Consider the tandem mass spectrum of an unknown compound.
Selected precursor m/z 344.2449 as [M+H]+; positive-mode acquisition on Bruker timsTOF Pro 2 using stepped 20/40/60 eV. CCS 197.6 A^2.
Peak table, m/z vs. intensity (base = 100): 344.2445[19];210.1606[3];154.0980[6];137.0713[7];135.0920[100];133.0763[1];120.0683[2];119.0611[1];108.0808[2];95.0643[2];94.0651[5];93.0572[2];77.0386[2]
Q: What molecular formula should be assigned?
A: C19H29N5O
Q: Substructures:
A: amide; pyrazole
Q: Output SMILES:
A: CC(C)c1cc(C(=O)NC2CCCc3c2cnn3C)nn1C(C)(C)C
